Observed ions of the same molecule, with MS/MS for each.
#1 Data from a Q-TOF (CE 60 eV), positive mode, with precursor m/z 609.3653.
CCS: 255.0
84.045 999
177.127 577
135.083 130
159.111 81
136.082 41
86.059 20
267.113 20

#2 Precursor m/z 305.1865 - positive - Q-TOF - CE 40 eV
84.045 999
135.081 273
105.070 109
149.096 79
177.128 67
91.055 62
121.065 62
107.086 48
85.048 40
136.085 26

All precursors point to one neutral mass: 304.1790 from 609.3653 as [2M+H]+; 304.1792 from 305.1865 as [M+H]+.
1. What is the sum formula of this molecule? C17H24N2O3
2. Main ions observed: from the [M+H]+ precursor, 177.128 C12H17O+, 149.096 C10H13O+, 135.081 C9H11O+, 105.070 C8H9+, 84.045 C4H6NO+
3. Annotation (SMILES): N(C(=O)C(C)Oc1cc(C)ccc1C(C)C)C1CNC(=O)C1
